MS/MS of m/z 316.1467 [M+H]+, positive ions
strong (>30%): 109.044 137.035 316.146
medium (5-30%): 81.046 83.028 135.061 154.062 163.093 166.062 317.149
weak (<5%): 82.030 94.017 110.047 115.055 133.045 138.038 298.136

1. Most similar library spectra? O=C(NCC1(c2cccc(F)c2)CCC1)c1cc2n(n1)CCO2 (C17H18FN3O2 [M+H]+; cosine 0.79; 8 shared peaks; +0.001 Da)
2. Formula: C17H18FN3O2
3. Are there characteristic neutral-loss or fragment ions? 109.044 = fluorobenzyl
4. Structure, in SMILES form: c1cc(F)ccc1CC1CCCN1C(=O)c1ccc(OC)nn1
5. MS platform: Bruker timsTOF Pro 2
6. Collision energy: stepped 20/40/60 eV
7. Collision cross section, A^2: 163.8
